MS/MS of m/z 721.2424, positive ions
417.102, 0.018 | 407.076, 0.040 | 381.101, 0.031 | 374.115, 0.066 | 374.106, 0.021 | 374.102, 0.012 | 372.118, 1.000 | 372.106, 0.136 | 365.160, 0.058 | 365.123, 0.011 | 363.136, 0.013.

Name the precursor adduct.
[2M+Na]+
What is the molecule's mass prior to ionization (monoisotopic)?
349.1260
From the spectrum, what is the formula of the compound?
C17H20FN3O2S
Instrument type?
Bruker timsTOF Pro 2
Energy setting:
40 eV
CCS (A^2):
260.4
